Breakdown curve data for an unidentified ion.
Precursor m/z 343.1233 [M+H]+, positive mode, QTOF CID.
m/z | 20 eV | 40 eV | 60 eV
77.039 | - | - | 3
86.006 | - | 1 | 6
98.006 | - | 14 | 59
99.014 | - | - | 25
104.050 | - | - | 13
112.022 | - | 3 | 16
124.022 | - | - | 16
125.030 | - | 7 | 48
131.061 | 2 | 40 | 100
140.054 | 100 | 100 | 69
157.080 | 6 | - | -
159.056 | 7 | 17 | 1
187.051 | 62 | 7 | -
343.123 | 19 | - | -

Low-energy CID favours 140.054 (C7H10NS+), whereas high-energy CID favours 131.061 (C8H7N2+).
Exercise: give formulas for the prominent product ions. 187.051 C10H7N2O2+; 159.056 C9H7N2O+; 140.054 C7H10NS+; 131.061 C8H7N2+; 125.030 C6H7NS+; 124.022 C6H6NS+; 112.022 C5H6NS+. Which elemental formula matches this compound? C17H18N4O2S. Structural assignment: CCC(C)(NC(=O)Cn1c(=O)cnc2ccccc21)c1nccs1.
